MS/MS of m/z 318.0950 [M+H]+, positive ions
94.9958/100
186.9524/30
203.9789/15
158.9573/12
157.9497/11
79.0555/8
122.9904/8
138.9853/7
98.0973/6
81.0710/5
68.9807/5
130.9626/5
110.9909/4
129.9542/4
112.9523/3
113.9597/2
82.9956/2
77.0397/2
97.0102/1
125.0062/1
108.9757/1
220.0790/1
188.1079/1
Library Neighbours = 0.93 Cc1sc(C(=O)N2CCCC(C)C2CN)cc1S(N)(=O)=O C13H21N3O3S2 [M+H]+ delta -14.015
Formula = C12H19N3O3S2
Fragments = 203.9789 C6H6NO3S2+, 186.9524 C6H3O3S2+, 158.9573 C5H3O2S2+, 122.9904 C6H3OS+, 98.0973 C6H12N+, 94.9958 C5H3S+, 81.0710 C6H9+, 79.0555 C6H7+
Name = 5-[2-(aminomethyl)piperidine-1-carbonyl]-2-methylthiophene-3-sulfonamide
Smiles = Cc1sc(C(=O)N2CCCCC2CN)cc1S(N)(=O)=O
Instrument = Bruker timsTOF Pro 2
Collision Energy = 60 eV
Ccs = 180.1
